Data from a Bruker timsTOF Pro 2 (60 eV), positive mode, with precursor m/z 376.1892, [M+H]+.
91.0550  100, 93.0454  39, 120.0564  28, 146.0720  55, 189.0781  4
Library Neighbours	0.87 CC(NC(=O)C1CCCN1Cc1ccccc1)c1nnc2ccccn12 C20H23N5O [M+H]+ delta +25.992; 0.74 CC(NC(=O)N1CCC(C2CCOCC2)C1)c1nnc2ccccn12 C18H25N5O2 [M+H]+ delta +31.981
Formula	C20H21N7O
Rdbe	14
Smiles	CC(NC(=O)NCc1ccc(Cn2ccnc2)cc1)c1nnc2ccccn12
Name	1-({4-[(1H-imidazol-1-yl)methyl]phenyl}methyl)-3-(1-{[1,2,4]triazolo[4,3-a]pyridin-3-yl}ethyl)urea
